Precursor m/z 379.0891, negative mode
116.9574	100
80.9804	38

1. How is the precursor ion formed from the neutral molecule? [M-H]-
2. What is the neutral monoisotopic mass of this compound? 380.0961
3. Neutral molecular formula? C18H21ClN2O3S
4. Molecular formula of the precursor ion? C18H20ClN2O3S-
5. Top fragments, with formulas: 116.9574 C4H2ClS-, 80.9804 C4HS-
6. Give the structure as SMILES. COc1ccc(C(CNC(=O)c2ccc(Cl)s2)N2CCOCC2)cc1
7. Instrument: Bruker timsTOF Pro 2
8. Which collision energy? 40 eV
9. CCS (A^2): 194.8
